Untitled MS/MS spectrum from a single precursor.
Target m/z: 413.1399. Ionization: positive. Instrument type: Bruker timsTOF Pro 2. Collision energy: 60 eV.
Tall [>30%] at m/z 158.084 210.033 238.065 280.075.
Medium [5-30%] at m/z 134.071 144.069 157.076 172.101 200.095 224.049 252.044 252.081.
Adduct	[M+H]+
Formula	C19H20N6O3S
Rdbe	13
Smiles	CCn1c(CCC(=O)Nc2nc3ccccc3[nH]2)nc2cc(S(N)(=O)=O)ccc21
